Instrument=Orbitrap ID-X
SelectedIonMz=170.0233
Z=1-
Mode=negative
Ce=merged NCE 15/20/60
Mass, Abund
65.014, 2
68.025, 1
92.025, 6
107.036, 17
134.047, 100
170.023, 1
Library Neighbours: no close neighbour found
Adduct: [M+Cl]-
Formula: C5H5N5
Precursor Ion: C5H5ClN5-
Fragments: 134.047 C5H4N5-
Diagnostic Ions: 134.047 = deprotonated adenine
Rdbe: 6
Np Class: Alkaloids; Pseudoalkaloids
Smiles: Nc1ncnc2nc[nH]c12
Name: adenine
